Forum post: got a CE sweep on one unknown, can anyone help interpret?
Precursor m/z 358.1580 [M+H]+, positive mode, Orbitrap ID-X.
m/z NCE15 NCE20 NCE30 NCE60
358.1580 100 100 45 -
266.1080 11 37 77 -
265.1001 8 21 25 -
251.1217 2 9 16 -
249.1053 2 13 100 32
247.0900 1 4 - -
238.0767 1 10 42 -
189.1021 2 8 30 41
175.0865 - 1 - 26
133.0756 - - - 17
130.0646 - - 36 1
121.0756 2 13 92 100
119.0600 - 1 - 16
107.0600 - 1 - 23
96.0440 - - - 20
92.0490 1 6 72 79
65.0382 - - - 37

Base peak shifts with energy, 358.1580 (C19H24N3O2S+) first, then 121.0756 (C7H9N2+) at the top of the ramp.
{"fragments": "266.1080 C13H18N2O2S+, 265.1001 C13H17N2O2S+, 251.1217 C13H19N2OS+, 249.1053 C13H17N2OS+, 238.0767 C11H14N2O2S+, 189.1021 C11H13N2O+, 175.0865 C10H11N2O+, 133.0756 C8H9N2+", "formula": "C19H23N3O2S", "smiles": "O=S1(=Nc2ccccc2)CCC2(CC1)CN(c1ccccn1)CCO2"}
